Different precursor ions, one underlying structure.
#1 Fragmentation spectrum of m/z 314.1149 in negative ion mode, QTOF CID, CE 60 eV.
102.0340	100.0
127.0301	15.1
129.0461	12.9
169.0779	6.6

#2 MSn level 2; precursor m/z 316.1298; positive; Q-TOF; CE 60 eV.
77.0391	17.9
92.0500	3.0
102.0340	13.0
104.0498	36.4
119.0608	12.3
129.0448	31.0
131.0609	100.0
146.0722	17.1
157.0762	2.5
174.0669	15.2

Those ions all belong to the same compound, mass 315.1222 from 314.1149 as [M-H]-, 315.1225 from 316.1298 as [M+H]+.
What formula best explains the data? C16H17N3O4. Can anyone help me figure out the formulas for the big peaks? from the [M-H]- precursor, 129.0461 C8H5N2-, 127.0301 C8H3N2-, 102.0340 C7H4N-. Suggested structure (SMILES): O=C(O)CC1(NC(=O)c2cnc3ccccc3n2)CCOCC1.
